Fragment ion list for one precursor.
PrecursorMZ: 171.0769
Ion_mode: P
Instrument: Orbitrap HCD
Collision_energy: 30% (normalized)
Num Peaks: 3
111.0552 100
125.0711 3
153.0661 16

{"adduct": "[M+H]+", "formula": "C7H10N2O3", "smiles": "CC1=NNC(=O)C1CCC(=O)O"}
